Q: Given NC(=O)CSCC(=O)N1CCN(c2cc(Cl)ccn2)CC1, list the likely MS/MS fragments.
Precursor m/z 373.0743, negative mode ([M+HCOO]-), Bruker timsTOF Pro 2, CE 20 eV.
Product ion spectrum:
96.0089, 13
129.9967, 46
196.0652, 11
238.0765, 8
293.0815, 7
327.0694, 100
